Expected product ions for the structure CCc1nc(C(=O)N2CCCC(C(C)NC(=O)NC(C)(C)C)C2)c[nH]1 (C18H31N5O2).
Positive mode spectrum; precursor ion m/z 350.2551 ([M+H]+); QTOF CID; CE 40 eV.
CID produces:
    123.0561: 100 = C6H7N2O+
    155.1186: 31 = C8H15N2O+
    112.1127: 15 = C7H14N+
    277.1665: 12 = C14H21N4O2+
    234.1609: 5 = C13H20N3O+
    140.0826: 5 = C6H10N3O+
    251.1875: 4 = C13H23N4O+
    166.0982: 3 = C8H12N3O+
    141.0662: 2
